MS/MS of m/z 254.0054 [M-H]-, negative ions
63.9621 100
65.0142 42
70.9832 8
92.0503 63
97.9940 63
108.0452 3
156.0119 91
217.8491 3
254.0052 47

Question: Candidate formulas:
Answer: C14H3F2NO2 (-2.0 ppm), C5H9ClF3NO5 (+2.1 ppm), C9H9N3O2S2 (-3.7 ppm), C7F3N7O (+4.1 ppm), C7H3F2N7S (-4.7 ppm); 15 CHNOPSFCl formulas within 5 ppm
Question: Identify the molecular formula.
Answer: C9H9N3O2S2
Question: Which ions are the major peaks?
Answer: 156.0119 C6H6NO2S-; 92.0503 C6H6N-; 63.9621 O2S-
Question: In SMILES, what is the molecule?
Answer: Nc1ccc(S(=O)(=O)Nc2nccs2)cc1
Question: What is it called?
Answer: sulfathiazole
Question: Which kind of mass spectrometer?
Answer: Orbitrap ID-X, MSn scans merged into one pseudo-MS2
Question: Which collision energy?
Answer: stepped or merged NCE 20/30/40/60
